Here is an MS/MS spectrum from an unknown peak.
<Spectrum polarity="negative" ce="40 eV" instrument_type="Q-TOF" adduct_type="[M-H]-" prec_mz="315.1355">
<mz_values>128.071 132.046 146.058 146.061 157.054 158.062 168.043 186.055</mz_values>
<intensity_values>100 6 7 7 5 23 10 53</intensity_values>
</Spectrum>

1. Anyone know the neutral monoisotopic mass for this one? 316.1423
2. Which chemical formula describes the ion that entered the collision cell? C17H19N2O4-
3. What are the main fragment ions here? 186.055 C11H8NO2-, 158.062 C10H8NO-, 128.071 C6H10NO2-
4. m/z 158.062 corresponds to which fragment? C10H8NO-
5. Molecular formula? C17H20N2O4
6. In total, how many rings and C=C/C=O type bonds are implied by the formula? 9
7. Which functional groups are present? carboxylic acid; amide; lactam; benzene ring; piperidine
8. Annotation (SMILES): O=C(O)C1CCCCN1C(=O)CN1C(=O)CCc2ccccc21
